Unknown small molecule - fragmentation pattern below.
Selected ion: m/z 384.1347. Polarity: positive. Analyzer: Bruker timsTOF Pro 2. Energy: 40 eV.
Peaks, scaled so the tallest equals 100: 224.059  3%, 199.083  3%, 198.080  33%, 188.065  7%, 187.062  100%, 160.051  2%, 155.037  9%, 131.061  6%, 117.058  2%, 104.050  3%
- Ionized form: [M+H]+
- Elemental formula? C18H18ClN7O
- Proposed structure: O=C(Nc1cccnc1-n1cccn1)N1CCN(c2ccncc2Cl)CC1
